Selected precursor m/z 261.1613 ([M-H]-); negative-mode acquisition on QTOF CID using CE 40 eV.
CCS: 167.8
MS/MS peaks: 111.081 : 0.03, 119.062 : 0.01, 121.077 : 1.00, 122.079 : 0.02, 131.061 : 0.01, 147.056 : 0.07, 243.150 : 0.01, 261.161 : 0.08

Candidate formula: C15H22N2O2
Which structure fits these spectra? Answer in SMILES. n1c(C)ccc(NC(=O)C2CCCOC2CC)c1C
